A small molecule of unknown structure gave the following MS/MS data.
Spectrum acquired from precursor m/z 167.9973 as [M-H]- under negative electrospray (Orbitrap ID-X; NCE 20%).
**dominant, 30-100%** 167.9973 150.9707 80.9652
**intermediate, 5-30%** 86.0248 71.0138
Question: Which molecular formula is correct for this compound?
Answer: C3H7NO5S
Question: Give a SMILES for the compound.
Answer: NC(CS(=O)(=O)O)C(=O)O
Question: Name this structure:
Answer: L-Cysteic acid
